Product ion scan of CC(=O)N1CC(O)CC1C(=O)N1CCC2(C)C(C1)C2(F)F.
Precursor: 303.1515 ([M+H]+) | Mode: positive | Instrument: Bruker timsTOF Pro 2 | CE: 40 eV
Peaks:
M/Z | I(rel) % | assignment
--- | --- | ---
68.0515 | 4.4 | 
86.0604 | 100.0 | C4H8NO+
128.0681 | 25.6 | 
156.0661 | 6.3 | C7H10NO3+
182.0735 | 4.3 | 
Ion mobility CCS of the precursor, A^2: 164.0
